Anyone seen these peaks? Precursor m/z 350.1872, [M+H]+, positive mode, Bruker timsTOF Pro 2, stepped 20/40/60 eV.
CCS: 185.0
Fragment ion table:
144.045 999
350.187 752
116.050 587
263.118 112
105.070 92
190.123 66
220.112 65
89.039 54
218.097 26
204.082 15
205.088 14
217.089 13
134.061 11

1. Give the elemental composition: C21H23N3O2
2. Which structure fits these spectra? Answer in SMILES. O=C(NCc1ccccc1CN1CCC(O)C1)c1cccc2[nH]ccc12
